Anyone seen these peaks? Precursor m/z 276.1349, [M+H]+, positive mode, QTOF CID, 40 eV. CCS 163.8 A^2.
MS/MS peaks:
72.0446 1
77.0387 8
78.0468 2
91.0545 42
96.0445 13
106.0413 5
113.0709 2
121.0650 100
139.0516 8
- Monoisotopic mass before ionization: 275.1270
- Ion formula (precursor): C14H18N3O3+
- Annotated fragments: 121.0650 C8H9O+; 96.0445 C5H6NO+; 91.0545 C7H7+
- Determine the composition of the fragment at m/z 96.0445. C5H6NO+
- Which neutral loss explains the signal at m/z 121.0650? C6H9N3O2
- Structurally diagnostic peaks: 91.0545 = benzyl/tropylium; 77.0387 = phenyl
- Suggest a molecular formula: C14H17N3O3
- What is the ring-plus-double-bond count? 8
- Which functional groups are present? methoxy; urea; benzene ring
- Annotation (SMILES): COc1cccc(CNC(=O)NCc2cc(C)no2)c1
- Common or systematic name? 1-[(3-methoxyphenyl)methyl]-3-[(3-methyl-1,2-oxazol-5-yl)methyl]urea
